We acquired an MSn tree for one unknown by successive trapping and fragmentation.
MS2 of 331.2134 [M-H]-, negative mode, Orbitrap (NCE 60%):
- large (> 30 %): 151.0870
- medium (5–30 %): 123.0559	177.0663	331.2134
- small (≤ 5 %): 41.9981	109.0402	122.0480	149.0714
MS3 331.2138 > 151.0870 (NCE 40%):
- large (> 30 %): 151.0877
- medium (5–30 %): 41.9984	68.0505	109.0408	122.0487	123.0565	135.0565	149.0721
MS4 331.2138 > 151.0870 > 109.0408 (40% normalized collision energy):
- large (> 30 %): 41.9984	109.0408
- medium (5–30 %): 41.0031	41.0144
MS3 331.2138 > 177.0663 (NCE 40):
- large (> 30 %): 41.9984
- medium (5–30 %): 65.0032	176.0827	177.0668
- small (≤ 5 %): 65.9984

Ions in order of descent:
C18H27N4O2- -(C10H16N2O)-> C8H11N2O- -(C3H6)-> C5H5N2O-
C18H27N4O2- -(C9H18N2)-> C9H9N2O2-
1. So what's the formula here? C18H28N4O2
2. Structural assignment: Cc1nc(C(C)C)[nH]c(=O)c1C(=O)NC1C2CCCC1CC(N)C2
